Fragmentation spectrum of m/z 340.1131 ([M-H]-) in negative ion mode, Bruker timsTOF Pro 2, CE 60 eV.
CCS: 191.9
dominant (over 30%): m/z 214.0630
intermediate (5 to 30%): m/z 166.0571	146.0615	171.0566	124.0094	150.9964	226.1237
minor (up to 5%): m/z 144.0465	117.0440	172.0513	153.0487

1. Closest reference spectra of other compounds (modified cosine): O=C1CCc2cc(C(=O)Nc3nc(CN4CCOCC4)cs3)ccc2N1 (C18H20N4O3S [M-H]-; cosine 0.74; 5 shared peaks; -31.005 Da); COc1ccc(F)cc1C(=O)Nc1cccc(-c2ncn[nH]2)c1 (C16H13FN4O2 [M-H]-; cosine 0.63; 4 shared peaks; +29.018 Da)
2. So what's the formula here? C18H19N3O2S
3. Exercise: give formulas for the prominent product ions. 171.0566 C10H7N2O-; 166.0571 C8H10N2S-; 150.9964 C6H3N2OS-; 146.0615 C9H8NO-; 124.0094 C5H4N2S-
4. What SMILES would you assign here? O=C1CCc2cc(C(=O)Nc3nc4c(s3)CC(C)CC4)ccc2N1
